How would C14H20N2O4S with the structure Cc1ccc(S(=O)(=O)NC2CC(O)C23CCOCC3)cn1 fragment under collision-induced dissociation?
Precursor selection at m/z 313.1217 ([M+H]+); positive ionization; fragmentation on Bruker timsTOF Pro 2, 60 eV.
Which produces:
**abundant** 93.0574
**less abundant** 65.0384; 77.0379; 91.0538; 92.0499; 110.0607; 173.0373
**low abundance** 67.0418; 79.0538; 80.0487; 173.0421
Collision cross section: 172.2
